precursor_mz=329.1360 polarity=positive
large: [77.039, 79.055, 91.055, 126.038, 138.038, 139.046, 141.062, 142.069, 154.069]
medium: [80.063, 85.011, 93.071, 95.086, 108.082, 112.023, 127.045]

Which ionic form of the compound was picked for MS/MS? [M+H]+
Formulas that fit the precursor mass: C17H19F3O3 (+0.3 ppm), C15H24N2O2S2 (+2.4 ppm), C12H17FN6O4 (-2.5 ppm), C13H29O3PS2 (-2.6 ppm), C12H26Cl2N4S (+9.8 ppm); 57 CHNOPSFCl formulas within 10 ppm
Suggest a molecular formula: C15H24N2O2S2
Ring/double-bond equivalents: 5
Structure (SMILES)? CC(C)c1nc(CCNS(=O)(=O)CC2CC3(CC3)C2)cs1
Instrument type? Bruker timsTOF Pro 2
Energy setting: 60 eV
CCS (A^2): 178.8
